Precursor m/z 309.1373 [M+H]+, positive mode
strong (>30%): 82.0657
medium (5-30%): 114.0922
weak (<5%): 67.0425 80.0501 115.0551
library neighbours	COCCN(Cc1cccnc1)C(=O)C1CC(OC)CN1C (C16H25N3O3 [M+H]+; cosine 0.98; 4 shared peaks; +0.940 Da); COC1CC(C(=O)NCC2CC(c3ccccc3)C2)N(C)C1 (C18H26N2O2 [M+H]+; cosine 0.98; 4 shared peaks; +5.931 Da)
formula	C16H21ClN2O2
smiles	COC1CC(C(=O)NC2(c3cccc(Cl)c3)CC2)N(C)C1
instrument	Bruker timsTOF Pro 2
collision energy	60 eV
ccs	171.9
